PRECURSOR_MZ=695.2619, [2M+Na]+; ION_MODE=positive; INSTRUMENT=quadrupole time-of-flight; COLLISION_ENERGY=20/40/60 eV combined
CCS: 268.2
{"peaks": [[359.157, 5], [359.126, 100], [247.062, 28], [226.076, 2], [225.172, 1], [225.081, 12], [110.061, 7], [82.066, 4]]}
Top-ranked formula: C14H20N6O2S. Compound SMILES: Cc1nnc(NC(=O)CN2CCCC2c2noc(C(C)C)n2)s1.
